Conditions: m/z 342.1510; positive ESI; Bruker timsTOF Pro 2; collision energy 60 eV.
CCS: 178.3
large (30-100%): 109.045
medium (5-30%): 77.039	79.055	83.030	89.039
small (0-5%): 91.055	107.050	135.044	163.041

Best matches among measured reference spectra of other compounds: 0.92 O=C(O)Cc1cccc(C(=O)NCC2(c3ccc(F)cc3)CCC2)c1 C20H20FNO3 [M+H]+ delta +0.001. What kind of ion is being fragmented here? [M+H]+. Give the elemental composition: C20H20FNO3. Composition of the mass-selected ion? C20H21FNO3+. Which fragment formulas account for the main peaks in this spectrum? 109.045 C7H6F+; 79.055 C6H7+. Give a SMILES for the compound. O=C(O)Cc1cccc(C(=O)N(Cc2ccccc2F)C2CCC2)c1.
